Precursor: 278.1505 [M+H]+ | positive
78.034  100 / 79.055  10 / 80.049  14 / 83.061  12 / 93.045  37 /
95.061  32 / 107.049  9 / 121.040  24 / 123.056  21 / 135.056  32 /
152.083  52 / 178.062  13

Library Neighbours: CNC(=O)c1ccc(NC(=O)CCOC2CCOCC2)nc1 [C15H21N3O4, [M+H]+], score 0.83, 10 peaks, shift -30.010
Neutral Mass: 277.1426
Formula: C14H19N3O3
Precursor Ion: C14H20N3O3+
Groups: amide, pyridine
Smiles: CNC(=O)c1ccc(NC(=O)C2CCCOC2C)nc1
Instrument: Bruker timsTOF Pro 2
Collision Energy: 60 eV
Ccs: 167.5
